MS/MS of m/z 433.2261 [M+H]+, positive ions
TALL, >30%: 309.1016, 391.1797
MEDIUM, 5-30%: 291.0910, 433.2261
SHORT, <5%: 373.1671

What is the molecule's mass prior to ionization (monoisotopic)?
432.2195
Possible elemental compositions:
C20H34F2N4S2 (-1.1 ppm), C22H32N4O3S (-1.6 ppm), C24H33ClN2O3 (+2.0 ppm), C20H26F2N8O (-2.2 ppm), C30H28N2O (-3.1 ppm); 65 CHNOPSFCl formulas within 5 ppm
Molecular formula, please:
C22H32N4O3S
Candidate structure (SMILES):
CCN(C1CCCCC1)S(=O)(=O)c1ccc(C(=O)Nc2cc(C)nn2C(C)C)cc1
Instrument:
Orbitrap ID-X
Which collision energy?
30% (normalized)
